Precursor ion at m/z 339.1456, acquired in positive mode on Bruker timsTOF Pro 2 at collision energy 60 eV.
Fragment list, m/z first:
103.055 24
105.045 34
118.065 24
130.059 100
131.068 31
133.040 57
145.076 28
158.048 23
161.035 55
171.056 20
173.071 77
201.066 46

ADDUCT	[M+H]+
FORMULA	C18H18N4O3
GROUPS	amide; benzene ring; pyridine; imidazole
SMILES	CN(Cc1cccc(=O)[nH]1)C(=O)c1ccc2c(c1)[nH]c(=O)n2C1CC1
